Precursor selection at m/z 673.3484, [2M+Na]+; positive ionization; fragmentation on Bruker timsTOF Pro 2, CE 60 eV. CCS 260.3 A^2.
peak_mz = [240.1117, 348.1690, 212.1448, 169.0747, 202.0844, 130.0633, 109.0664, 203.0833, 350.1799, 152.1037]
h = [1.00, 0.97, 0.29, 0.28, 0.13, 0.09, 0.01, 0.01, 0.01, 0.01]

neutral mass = 325.1790
formula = C19H23N3O2
precursor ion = C38H46N6NaO4+
groups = amide; benzene ring
smiles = C1(C(=O)NC(C)c2nc(-c3ccc(CC)cc3)no2)C2CCCC21
